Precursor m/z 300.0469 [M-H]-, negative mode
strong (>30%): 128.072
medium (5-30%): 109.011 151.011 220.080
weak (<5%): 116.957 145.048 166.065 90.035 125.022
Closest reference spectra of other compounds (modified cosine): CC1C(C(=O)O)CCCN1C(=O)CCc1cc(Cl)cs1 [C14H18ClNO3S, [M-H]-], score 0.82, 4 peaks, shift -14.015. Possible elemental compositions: C13H16ClNO3S (+0.8 ppm), C14H11F4NS (-2.2 ppm), C10H17ClFNO4S (-3.0 ppm), C9H12ClN7OS (+9.7 ppm); 52 CHNOPSFCl formulas within 10 ppm. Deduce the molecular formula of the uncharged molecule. C13H16ClNO3S. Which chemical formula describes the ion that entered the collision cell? C13H15ClNO3S-. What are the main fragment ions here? 220.080 C12H14NOS-, 151.011 C7H5NOS-, 128.072 C6H10NO2-, 109.011 C6H5S-. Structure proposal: C1CCC(C(=O)O)CN1C(=O)CCc1cc(Cl)cs1. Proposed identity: 1-[3-(4-chlorothiophen-2-yl)propanoyl]piperidine-3-carboxylic acid. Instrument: Bruker timsTOF Pro 2. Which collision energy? 40 eV. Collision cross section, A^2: 181.0.
